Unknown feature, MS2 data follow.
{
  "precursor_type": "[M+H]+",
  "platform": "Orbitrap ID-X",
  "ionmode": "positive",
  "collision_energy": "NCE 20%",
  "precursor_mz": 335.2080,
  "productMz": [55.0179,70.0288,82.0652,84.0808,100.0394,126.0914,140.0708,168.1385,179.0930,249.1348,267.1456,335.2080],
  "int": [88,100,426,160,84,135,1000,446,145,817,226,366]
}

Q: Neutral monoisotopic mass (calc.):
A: 334.2005
Q: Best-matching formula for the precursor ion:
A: C17H27N4O3+
Q: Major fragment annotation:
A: 267.1456 C12H19N4O3+; 249.1348 C12H17N4O2+; 179.0930 C8H11N4O+; 168.1385 C10H18NO+; 140.0708 C7H10NO2+; 126.0914 C7H12NO+; 84.0808 C5H10N+; 82.0652 C5H8N+
Q: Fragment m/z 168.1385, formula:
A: C10H18NO+
Q: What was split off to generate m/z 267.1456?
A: C5H8
Q: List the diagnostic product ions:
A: 84.0808 = tetrahydropyridinium (piperidine type)
Q: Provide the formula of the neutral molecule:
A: C17H26N4O3
Q: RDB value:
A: 7
Q: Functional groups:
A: amide, alcohol, piperidine
Q: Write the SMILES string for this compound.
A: C1CCCC1OC1CCN(C(=O)c2cn(C3CCC3O)nn2)CC1
